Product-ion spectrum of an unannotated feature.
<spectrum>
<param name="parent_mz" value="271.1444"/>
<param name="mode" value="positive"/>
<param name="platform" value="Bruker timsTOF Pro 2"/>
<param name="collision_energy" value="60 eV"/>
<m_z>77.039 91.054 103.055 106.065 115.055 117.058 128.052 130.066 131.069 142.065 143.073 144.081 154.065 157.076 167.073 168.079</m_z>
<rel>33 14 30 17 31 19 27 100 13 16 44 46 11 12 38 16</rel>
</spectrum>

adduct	[M+H]+
neutral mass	270.1368
precursor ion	C16H19N2O2+
fragments	167.073 C12H9N+, 144.081 C10H10N+, 143.073 C10H9N+, 130.066 C9H8N+, 117.058 C8H7N+, 106.065 C7H8N+, 103.055 C8H7+, 77.039 C6H5+
diagnostic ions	77.039 = phenyl
formula	C16H18N2O2
rdbe	9
smiles	C=CCNC(=O)CN(Cc1ccco1)c1ccccc1
